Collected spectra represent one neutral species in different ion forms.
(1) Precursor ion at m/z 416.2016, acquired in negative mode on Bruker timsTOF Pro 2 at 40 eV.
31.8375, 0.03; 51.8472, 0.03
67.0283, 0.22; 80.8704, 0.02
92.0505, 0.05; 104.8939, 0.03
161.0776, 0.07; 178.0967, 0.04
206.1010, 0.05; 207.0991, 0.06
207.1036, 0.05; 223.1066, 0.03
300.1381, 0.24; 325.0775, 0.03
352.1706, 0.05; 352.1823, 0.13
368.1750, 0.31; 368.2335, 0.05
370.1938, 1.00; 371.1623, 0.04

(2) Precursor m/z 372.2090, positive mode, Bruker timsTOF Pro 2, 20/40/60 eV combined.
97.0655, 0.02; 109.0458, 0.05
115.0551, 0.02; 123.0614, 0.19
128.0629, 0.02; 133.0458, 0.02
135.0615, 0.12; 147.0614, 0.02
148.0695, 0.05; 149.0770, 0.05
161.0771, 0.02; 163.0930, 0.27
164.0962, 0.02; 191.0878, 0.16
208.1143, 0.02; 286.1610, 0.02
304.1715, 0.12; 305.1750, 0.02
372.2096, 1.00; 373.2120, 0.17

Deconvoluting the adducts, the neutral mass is 371.2034 from 416.2016 as [M+HCOO]-, 371.2017 from 372.2090 as [M+H]+.
Which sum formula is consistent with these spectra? C21H26FN3O2. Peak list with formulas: from the [M+H]+ precursor, 304.1715 C18H23FNO2+, 191.0878 C12H12FO+, 163.0930 C11H12F+, 135.0615 C9H8F+, 123.0614 C8H8F+. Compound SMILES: Cc1cc(CC2(C(=O)NC3CC(Cn4ccnc4)CC3O)CC2)ccc1F.
